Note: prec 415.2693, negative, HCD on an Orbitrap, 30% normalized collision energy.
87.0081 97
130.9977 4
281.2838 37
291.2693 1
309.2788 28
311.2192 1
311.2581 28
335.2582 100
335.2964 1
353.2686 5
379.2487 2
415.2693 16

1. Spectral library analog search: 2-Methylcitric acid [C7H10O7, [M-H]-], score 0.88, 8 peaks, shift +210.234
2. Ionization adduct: [M-H]-
3. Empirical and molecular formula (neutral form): C22H40O7
4. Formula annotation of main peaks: 335.2582 C21H35O3-; 281.2838 C19H37O-; 87.0081 C3H3O3-
5. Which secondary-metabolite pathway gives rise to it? Fatty acids > Fatty Acids and Conjugates > Dicarboxylic acids
6. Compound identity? Agaric acid
7. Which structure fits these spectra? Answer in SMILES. C(CCC)CCCCCCCCCCCCC(C(=O)O)C(O)(CC(=O)O)C(=O)O
8. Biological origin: Ischnoderma benzoinum
